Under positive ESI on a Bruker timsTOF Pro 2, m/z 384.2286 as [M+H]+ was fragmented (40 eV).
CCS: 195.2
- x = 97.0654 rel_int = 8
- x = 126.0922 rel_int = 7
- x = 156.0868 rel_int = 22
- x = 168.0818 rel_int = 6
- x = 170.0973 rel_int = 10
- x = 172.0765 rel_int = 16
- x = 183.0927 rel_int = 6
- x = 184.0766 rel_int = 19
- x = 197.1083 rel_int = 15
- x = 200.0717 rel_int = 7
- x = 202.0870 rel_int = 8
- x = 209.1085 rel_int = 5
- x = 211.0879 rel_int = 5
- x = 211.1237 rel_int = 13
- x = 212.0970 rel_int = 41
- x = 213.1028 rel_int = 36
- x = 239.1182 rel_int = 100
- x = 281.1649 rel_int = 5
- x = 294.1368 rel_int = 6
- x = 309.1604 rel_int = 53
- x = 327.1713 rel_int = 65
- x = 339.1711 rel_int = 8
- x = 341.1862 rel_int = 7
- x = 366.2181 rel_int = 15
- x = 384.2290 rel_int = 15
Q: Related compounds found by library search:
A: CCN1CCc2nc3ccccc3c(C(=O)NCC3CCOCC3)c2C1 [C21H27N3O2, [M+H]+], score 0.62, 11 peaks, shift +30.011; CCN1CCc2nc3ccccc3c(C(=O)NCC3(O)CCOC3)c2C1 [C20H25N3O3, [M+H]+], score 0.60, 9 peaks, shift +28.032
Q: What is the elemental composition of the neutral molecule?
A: C22H29N3O3
Q: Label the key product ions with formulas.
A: 327.1713 C19H23N2O3+, 309.1604 C19H21N2O2+, 239.1182 C15H15N2O+
Q: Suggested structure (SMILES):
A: n1c2c(c(C(=O)N(C)CC3(O)CCOCC3)c3ccccc13)CN(CC)CC2
